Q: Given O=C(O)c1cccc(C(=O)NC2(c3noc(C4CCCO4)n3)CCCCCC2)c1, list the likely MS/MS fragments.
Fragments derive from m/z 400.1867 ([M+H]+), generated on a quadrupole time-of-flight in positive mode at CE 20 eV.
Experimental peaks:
MAJOR | 260.1289; 235.1452; 137.1084
MODERATE | 149.0242; 400.1880; 302.1508; 166.0510
MINOR | 71.0503; 95.0871
Ion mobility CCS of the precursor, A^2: 198.6
